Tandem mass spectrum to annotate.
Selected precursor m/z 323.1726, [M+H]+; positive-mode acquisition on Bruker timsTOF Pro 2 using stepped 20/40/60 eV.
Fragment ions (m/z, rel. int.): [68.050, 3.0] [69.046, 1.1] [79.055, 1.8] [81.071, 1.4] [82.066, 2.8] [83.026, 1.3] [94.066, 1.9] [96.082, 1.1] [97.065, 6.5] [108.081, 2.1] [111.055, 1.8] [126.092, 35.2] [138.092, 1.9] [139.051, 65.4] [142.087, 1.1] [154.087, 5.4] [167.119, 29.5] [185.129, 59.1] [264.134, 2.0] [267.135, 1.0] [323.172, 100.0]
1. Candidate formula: C15H22N4O4
2. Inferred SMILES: CNC(=O)C12CCOCC1CN(C(=O)CCc1nc(C)no1)C2
